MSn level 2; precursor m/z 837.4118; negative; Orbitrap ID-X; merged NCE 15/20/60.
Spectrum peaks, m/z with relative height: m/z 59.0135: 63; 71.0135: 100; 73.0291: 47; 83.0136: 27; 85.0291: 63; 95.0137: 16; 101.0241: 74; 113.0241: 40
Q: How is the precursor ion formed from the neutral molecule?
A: [M+HCOO]-
Q: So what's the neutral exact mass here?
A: 792.4144
Q: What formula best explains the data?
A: C38H64O17
Q: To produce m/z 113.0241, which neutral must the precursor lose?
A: C34H60O16
Q: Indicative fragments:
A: 113.0241 = hexuronic-acid or hexose ring fragment, 59.0135 = acetate or sugar cross-ring ion
Q: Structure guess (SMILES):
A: C1(OC2CCC3(C)C4CCC(C)(C(CO)OC5OC(CO)C(O)C(O)C5O)CC4=CCC3C2(C)C)OC(CO)C(OC2OC(C)C(O)C(O)C2O)C(O)C1O
